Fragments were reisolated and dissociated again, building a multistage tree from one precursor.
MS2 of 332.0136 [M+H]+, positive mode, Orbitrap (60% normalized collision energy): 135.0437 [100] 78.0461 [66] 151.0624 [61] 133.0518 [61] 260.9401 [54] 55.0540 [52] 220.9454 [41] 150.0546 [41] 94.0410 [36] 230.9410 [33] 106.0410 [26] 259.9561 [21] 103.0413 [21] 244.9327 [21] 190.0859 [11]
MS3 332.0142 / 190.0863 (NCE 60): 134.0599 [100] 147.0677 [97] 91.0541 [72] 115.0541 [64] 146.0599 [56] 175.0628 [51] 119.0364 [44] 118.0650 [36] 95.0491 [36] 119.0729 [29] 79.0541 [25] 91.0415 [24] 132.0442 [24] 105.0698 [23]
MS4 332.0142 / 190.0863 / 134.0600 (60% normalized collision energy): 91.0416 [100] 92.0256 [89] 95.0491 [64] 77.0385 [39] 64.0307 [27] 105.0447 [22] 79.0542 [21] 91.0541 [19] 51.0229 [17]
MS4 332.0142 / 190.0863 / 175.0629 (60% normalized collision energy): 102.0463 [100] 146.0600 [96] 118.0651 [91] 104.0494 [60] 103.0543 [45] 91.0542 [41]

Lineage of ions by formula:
C12H15INO2+, minus CH3I gives C11H12NO2+, minus C3H4O gives C8H8NO+
C12H15INO2+, minus CH3I gives C11H12NO2+, minus CH3 gives C10H9NO2+
- Elemental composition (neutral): C12H14INO2
- Structure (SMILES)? COc1cccc(C2=NC(C)(C)CO2)c1I
- Which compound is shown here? 2-(2-iodo-3-methoxyphenyl)-4,4-dimethyl-4,5-dihydro-1,3-oxazole
